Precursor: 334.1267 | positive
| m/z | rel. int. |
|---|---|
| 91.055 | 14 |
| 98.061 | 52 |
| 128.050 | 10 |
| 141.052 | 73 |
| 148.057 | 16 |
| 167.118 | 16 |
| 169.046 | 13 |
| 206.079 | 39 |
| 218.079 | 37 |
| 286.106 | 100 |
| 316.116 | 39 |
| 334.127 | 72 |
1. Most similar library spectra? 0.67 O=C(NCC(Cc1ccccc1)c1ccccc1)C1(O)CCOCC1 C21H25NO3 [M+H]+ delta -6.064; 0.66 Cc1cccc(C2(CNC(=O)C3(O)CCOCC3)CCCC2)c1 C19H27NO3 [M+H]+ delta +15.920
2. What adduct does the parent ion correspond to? [M+H]+
3. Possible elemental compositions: C15H18F3NO4 (+1.9 ppm), C11H23ClF2N3O2P (+2.9 ppm), C15H24ClNO3S (+8.6 ppm), C10H16F5N5O2 (-9.0 ppm); 63 CHNOPSFCl formulas within 10 ppm
4. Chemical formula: C15H18F3NO4
5. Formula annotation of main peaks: 316.116 C15H17F3NO3+; 286.106 C14H15F3NO2+; 206.079 C9H11F3NO+; 141.052 C8H7F2+; 98.061 C5H8NO+
6. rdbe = 6
7. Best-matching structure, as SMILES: O=C(NC(CO)c1ccccc1C(F)(F)F)C1(O)CCOCC1
8. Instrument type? Bruker timsTOF Pro 2
9. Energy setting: stepped 20/40/60 eV
10. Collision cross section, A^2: 170.4
